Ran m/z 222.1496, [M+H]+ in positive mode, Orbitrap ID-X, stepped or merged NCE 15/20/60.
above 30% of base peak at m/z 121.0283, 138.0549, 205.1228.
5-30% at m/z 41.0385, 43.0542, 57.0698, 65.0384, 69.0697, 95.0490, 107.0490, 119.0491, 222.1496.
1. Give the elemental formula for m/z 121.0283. C7H5O2+
2. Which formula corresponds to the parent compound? C13H19NO2
3. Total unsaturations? 5
4. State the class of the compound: Benzenoids / Phenol ethers
5. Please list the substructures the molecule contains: amide; benzene ring
6. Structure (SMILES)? CCCCCCOc1ccccc1C(N)=O
7. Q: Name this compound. exalamide
